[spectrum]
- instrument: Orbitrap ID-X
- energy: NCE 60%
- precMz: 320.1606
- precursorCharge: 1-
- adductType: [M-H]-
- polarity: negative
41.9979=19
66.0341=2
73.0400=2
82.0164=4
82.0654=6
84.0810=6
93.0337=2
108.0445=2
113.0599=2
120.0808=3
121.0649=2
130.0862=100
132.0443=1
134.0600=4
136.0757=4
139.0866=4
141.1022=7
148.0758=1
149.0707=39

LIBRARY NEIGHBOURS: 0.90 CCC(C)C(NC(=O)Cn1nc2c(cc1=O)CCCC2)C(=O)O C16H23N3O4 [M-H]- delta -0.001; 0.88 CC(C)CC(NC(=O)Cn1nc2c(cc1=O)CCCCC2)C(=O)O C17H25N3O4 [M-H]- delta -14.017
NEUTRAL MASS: 321.1689
FORMULA: C16H23N3O4
PRECURSOR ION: C16H22N3O4-
FRAGMENTS: 149.0707 C8H9N2O-, 130.0862 C6H12NO2-, 84.0810 C5H10N-, 82.0654 C5H8N-, 41.9979 CNO-
SMILES: CC(C)CC(NC(=O)Cn1nc2c(cc1=O)CCCC2)C(=O)O
